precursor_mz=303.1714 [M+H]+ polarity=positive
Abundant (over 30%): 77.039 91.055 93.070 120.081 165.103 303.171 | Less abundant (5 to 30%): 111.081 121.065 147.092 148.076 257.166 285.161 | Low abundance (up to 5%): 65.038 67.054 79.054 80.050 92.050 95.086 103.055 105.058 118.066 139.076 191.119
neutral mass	302.1630
formula	C17H22N2O3
smiles	CC(C)c1cccc(C(=O)NC2CC3CC(C(=O)O)CC32)n1
instrument	Bruker timsTOF Pro 2
collision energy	20/40/60 eV combined
ccs	179.5
